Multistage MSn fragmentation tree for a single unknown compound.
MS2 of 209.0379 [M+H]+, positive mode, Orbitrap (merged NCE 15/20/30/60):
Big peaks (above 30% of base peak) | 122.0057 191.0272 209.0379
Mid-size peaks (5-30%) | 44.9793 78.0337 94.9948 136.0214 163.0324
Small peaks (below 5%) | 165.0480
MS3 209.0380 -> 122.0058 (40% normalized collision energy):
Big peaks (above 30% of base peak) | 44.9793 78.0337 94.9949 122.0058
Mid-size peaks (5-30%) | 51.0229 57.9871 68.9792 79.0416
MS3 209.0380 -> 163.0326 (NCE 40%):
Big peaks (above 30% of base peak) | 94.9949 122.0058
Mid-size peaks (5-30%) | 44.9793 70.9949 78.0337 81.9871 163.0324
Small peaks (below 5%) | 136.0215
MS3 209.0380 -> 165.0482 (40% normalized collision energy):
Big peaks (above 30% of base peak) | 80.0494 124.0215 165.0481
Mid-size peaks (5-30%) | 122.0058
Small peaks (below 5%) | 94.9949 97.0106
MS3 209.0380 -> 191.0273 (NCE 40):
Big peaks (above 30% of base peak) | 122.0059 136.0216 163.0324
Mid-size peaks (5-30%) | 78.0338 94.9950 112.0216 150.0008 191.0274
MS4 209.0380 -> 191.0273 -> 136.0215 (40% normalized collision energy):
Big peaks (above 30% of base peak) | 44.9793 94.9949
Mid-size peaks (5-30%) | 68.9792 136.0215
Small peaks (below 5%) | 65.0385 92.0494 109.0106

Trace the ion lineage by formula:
C9H9N2O2S+ -(CH2O2)-> C8H7N2S+
C9H9N2O2S+ -(CO2)-> C8H9N2S+
C9H9N2O2S+ -(H2O)-> C9H7N2OS+ -(C2HNO)-> C7H6NS+
{"formula": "C9H8N2O2S", "smiles": "Cc1nc(-c2c[nH]c(C(=O)O)c2)cs1"}
